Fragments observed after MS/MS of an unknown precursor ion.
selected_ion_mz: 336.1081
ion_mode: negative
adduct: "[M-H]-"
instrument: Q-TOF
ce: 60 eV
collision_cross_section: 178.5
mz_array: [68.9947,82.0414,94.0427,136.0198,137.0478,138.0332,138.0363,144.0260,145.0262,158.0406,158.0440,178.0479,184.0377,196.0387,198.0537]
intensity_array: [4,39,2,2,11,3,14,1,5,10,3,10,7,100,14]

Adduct [M-H]- -> M = 336.1081 + 1.0073 = 337.1154 Da
Neutral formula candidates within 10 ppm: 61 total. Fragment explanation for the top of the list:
C15H14F3N5O +1.0 ppm, 100%
C17H20FNO3S +1.7 ppm, 96%
C11H16N9O2P -3.2 ppm, 94%
C11H21FN5O2PS +4.8 ppm, 99%
C17H23NO2S2 -4.9 ppm, 94%
C15H14F3N5O explains the most fragment signal, so it is taken as the formula (+1.0 ppm, 10 rings plus double bonds).
Working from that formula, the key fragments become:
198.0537 C10H7F3N-, loss of C5H6N4O
196.0387 C10H5F3N-, loss of C5H8N4O
178.0479 C10H6F2N-, loss of C5H7FN4O
137.0478 C5H5N4O-, loss of C10H8F3N
82.0414 C3H4N3-, loss of C12H9F3N2O
Note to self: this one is Cn1c(C(=O)NCCc2nnc[nH]2)cc2cc(C(F)(F)F)ccc21, C15H14F3N5O.
